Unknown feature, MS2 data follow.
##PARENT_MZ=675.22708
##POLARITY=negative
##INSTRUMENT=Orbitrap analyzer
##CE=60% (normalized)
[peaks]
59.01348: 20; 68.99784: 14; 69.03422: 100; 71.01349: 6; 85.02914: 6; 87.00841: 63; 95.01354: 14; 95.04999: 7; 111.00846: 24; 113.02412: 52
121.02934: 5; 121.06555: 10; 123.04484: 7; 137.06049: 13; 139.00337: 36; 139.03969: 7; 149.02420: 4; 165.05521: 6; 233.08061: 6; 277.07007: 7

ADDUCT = [M+HCOO]-
FORMULA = C32H38O13
GROUPS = ester; phenol; alcohol; glycoside; benzene ring
SMILES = C1(=CC)C(OC2OC(CO)C(O)C(O)C2O)OC=C(C(=O)OCCc2ccc(O)cc2)C1CC(=O)OCCc1ccc(O)cc1
